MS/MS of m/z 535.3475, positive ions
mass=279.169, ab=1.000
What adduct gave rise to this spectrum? [2M+Na]+
What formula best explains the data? C13H24N2O3
Annotate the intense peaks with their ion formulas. 279.169 C13H24N2NaO3+
MS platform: Bruker timsTOF Pro 2
CE: 20 eV
CCS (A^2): 232.1
